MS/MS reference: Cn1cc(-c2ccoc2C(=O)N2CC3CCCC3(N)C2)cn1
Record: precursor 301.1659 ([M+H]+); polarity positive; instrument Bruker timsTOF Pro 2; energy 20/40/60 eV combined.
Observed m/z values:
dominant, above 30% of base peak at m/z 119.061, 175.051, 301.167.
intermediate, 5-30% at m/z 134.024, 153.103, 160.028, 284.140.
minor, below 5% at m/z 110.097, 147.056, 149.072.
